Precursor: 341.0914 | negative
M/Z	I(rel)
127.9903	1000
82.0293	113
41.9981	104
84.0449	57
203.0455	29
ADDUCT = [M-H]-
FORMULA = C15H19ClN2O5
GROUPS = ester; amide; methoxy; pyridine; aryl chloride
SMILES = COC(=O)CCCNC(=O)c1cnc(OC2CCOC2)c(Cl)c1
INSTRUMENT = Orbitrap ID-X
COLLISION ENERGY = NCE 60%
